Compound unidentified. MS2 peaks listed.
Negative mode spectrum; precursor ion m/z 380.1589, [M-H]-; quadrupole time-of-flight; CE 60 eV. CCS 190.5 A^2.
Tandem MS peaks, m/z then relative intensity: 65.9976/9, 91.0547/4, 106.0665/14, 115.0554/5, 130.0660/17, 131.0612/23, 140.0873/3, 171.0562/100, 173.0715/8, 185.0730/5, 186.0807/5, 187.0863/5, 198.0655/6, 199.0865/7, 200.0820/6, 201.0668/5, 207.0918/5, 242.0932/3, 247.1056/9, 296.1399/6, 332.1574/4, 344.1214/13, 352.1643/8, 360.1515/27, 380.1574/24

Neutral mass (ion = [M-H]-): 380.1589 + 1.0073 = 381.1662 Da.
Got 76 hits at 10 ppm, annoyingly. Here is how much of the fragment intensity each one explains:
C19H22F3N3O2 -0.6 ppm, 96%
C22H21F2N3O +2.4 ppm, 94%
C12H22F3N9S -2.4 ppm, 94%
C14H20FN9O3 -3.0 ppm, 96%
Fragment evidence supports C19H22F3N3O2 and C14H20FN9O3 equally; accepted formula C19H22F3N3O2 at -0.6 ppm with RDBE 9.
Annotated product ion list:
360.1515 C19H20F2N3O2-, loss of hydrogen fluoride (FH)
344.1214 C18H16F2N3O2-, loss of CH5F
173.0715 C10H9N2O-, loss of C9H12F3NO
171.0562 C10H7N2O-, loss of C9H14F3NO
131.0612 C8H7N2-, loss of C11H14F3NO2
106.0665 C7H8N-, loss of C12H13F3N2O2
65.9976 C3NO-, loss of C16H21F3N2O
Best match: Cc1ccc(-n2[nH]c(C(=O)N3CCC(C(F)(F)F)C(C)(C)C3)cc2=O)cc1 [C19H22F3N3O2]
